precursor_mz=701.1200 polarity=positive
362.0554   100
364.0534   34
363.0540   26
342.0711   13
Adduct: [2M+Na]+
Formula: C14H15Cl2N5O
Instrument: Bruker timsTOF Pro 2
Collision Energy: 60 eV
Ccs: 265.8
